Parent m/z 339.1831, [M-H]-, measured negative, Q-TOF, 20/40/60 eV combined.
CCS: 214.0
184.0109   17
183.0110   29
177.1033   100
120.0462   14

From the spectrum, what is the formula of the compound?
C19H24N4O2
What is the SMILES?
Cc1cc(C)c(NC(=O)N2CCN(c3ccccc3O)CC2)c(C)n1
